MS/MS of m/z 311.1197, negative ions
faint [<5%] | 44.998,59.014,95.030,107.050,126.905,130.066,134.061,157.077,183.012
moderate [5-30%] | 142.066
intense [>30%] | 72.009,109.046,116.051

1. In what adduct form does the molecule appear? [M-H]-
2. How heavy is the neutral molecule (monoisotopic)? 312.1274
3. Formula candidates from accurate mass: C15H21ClF4 (+0.6 ppm), C18H17FN2O2 (-1.4 ppm), C14H26Cl2O3 (+3.4 ppm), C20H21ClO (-3.6 ppm), C13H20F4N2S (-4.3 ppm); 22 CHNOPSFCl formulas within 5 ppm
4. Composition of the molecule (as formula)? C18H17FN2O2
5. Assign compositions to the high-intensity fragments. 116.051 C8H6N-; 109.046 C7H6F-; 72.009 C2H2NO2-
6. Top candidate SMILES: c1ccc(CNC(Cc2c[nH]c3ccccc23)C(=O)O)c(F)c1
7. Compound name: N-(2-fluorobenzyl)tryptophan
8. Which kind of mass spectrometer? Orbitrap ID-X
9. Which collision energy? NCE 60%
